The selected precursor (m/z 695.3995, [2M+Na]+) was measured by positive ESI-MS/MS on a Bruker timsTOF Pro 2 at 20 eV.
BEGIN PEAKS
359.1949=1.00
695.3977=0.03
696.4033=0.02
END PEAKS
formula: C18H28N2O4
fragments: 359.1949 C18H28N2NaO4+
